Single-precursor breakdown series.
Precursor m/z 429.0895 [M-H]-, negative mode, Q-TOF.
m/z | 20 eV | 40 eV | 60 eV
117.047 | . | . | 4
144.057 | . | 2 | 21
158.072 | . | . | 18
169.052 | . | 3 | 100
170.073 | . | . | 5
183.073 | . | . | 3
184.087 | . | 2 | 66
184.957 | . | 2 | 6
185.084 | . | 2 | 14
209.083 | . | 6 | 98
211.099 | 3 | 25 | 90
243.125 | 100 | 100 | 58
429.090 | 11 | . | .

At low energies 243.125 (C13H15N4O-) dominates the spectrum; 169.052 (C9H5N4-) does so at high energies.
Annotate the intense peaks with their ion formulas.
243.125 C13H15N4O-; 211.099 C12H11N4-; 209.083 C12H9N4-; 185.084 C10H9N4-; 184.087 C11H10N3-; 169.052 C9H5N4-; 158.072 C9H8N3-; 144.057 C8H6N3-
MolecularFormula:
C21H20Cl2N4O2
What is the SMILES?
COC1CC(c2nc(-c3cccnc3)c[nH]2)N(C(=O)Cc2ccc(Cl)cc2Cl)C1
